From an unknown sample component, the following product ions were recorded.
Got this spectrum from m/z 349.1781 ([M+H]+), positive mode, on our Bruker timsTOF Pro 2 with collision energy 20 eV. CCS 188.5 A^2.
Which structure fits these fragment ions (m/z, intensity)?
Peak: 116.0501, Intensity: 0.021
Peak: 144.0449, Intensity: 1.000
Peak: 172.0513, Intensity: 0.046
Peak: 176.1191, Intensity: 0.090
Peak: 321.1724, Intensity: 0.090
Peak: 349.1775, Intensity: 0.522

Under [M+H]+, neutral M equals 349.1781 - 1.0073 = 348.1708 Da.
For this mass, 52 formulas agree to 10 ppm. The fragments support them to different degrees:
C16H21FN6O2 -0.5 ppm, 100%
C17H25N4O2P -2.0 ppm, 100%
C19H20N6O +2.8 ppm, 100%
C14H20F4N6 +6.5 ppm, 100%
C18H24N2O5 +6.6 ppm, 100%
Fragment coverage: C19H20N6O equals C14H20F4N6. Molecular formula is C19H20N6O (+2.8 ppm, RDBE 13).
Working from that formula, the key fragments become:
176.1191 C10H14N3+, loss of C9H7N3O
172.0513 C9H6N3O+, loss of C10H15N3
Product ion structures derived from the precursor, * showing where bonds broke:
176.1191 *N(C)c1cccnc1N1CCCC1
172.0513 *C(=O)c1ccc(-n2ccnn2)cc1
What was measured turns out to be CN(C(=O)c1ccc(-n2ccnn2)cc1)c1cccnc1N1CCCC1, i.e. C19H20N6O.
